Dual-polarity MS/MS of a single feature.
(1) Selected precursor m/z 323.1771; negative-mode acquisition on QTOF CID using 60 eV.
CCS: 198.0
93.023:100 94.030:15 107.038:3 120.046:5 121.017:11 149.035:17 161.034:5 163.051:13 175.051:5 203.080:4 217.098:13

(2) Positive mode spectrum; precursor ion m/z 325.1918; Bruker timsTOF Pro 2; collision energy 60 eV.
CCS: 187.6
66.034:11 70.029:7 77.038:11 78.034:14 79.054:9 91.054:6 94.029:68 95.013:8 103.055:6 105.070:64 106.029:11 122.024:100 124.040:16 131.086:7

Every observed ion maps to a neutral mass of 324.1844 from 323.1771 as [M-H]-; 324.1845 from 325.1918 as [M+H]+.
Anyone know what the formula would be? C20H24N2O2
Annotate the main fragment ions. from the [M+H]+ precursor, 124.040 C6H6NO2+, 122.024 C6H4NO2+, 105.070 C8H9+, 94.029 C5H4NO+, 78.034 C5H4N+
Assigned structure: Cc1ccc(CCC2CCN(C(=O)c3ccc(O)nc3)CC2)cc1
